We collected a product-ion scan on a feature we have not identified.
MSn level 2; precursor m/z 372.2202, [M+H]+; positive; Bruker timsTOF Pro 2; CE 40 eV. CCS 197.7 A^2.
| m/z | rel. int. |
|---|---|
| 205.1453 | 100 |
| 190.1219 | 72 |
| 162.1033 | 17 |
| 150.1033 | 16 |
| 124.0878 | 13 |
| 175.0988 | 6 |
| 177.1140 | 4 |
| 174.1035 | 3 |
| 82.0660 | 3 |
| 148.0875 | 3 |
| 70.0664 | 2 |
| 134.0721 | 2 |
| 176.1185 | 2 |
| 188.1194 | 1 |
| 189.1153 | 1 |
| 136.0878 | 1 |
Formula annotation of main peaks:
205.1453 C11H17N4+, 177.1140 C9H13N4+, 82.0660 C5H8N+
Precursor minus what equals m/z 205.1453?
C9H10FNO
Formula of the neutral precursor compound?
C20H26FN5O
Proposed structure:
CN(Cc1ccccc1F)C(=O)CN1CCN(c2cc(C3CC3)n[nH]2)CC1
